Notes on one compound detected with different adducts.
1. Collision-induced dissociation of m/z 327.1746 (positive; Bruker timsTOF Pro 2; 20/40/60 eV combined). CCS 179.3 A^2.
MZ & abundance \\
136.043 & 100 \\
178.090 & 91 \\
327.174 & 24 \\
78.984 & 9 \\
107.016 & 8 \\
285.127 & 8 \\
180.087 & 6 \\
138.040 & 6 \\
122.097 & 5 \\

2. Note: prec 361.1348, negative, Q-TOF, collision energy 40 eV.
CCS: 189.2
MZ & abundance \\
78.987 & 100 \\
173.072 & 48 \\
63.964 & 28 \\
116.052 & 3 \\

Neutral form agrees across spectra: 326.1673 from 327.1746 as [M+H]+; 326.1654 from 361.1348 as [M+Cl]-.
1. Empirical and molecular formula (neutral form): C16H26N2O3S
2. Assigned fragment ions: from the [M+H]+ precursor, 285.127 C13H21N2O3S+, 178.090 C7H16NO2S+, 136.043 C4H10NO2S+, 107.016 C3H7O2S+, 78.984 CH3O2S+
3. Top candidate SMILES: CCc1cccc(NC(=O)CN(CCS(C)(=O)=O)C(C)C)c1
